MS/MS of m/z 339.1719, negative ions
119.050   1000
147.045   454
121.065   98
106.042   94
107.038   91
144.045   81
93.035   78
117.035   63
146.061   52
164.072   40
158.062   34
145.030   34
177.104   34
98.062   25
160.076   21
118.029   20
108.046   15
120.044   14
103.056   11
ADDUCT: [M-H]-
NEUTRAL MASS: 340.1787
FORMULA: C20H24N2O3
PRECURSOR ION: C20H23N2O3-
FRAGMENTS: 147.045 C9H7O2-; 121.065 C8H9O-; 119.050 C8H7O-
SMILES: COc1ccccc1N1CCC(NC(=O)CCc2ccccc2O)C1
INSTRUMENT: Bruker timsTOF Pro 2
COLLISION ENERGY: 60 eV
CCS: 183.5
